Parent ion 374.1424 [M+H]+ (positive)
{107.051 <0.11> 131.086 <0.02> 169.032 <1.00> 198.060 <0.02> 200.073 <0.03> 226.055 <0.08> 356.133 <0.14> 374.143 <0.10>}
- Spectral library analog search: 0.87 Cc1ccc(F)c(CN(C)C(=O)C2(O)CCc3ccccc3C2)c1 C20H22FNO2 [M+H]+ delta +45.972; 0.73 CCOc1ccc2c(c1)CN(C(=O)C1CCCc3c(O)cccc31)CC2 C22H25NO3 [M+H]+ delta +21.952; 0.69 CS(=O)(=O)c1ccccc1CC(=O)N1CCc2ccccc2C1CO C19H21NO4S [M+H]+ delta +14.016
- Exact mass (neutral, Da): 373.1348
- Formulas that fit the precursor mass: C20H23NO4S (+0.9 ppm), C13H17F6N5O (+3.7 ppm), C10H18F3N7O5 (+8.0 ppm), C17H27NO4S2 (-8.1 ppm); 89 CHNOPSFCl formulas within 10 ppm
- Which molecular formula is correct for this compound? C20H23NO4S
- Exercise: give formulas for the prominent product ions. 356.133 C20H22NO3S+; 226.055 C10H12NO3S+; 169.032 C8H9O2S+
- Can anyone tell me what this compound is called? 2-hydroxy-N-[(4-methanesulfonylphenyl)methyl]-N-methyl-1,2,3,4-tetrahydronaphthalene-2-carboxamide
- SMILES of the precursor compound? CN(Cc1ccc(S(C)(=O)=O)cc1)C(=O)C1(O)CCc2ccccc2C1
- MS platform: Bruker timsTOF Pro 2
- CE: 20 eV
- Collision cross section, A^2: 194.1
